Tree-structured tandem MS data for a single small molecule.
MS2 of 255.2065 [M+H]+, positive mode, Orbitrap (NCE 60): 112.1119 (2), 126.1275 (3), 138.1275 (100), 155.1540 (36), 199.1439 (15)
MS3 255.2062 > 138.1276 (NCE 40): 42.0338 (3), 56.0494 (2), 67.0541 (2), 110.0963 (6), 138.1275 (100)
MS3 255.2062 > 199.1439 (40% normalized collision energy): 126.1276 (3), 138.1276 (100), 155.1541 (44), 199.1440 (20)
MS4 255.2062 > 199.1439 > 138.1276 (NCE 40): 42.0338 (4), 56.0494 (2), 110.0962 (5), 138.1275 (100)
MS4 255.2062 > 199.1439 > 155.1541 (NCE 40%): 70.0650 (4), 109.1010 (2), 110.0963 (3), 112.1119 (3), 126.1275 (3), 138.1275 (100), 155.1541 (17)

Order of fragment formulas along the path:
C14H27N2O2+ -(C5H11NO2)-> C9H16N+
C14H27N2O2+ -(C4H8)-> C10H19N2O2+ -(CH3NO2)-> C9H16N+
C14H27N2O2+ -(C4H8)-> C10H19N2O2+ -(CO2)-> C9H19N2+
{"formula": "C14H26N2O2", "smiles": "CC(C)(C)OC(=O)N1CCC2(CCNCC2)CC1"}
